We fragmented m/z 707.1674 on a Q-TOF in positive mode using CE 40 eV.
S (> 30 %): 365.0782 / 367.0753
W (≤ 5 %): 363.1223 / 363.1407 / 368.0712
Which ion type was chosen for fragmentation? [2M+Na]+. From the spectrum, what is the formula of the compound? C17H15ClN4O2.
